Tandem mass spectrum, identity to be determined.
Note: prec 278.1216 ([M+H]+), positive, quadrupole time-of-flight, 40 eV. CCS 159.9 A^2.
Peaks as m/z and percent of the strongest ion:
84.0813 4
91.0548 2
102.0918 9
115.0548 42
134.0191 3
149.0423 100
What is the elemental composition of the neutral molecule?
C15H19NO2S
What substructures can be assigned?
amide, alcohol, thioether, benzene ring, pyrrolidine
Chemical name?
[1-(3,4-dihydro-1H-2-benzothiopyran-1-carbonyl)pyrrolidin-2-yl]methanol
Assigned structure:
C(O)C1CCCN1C(=O)C1SCCc2ccccc21
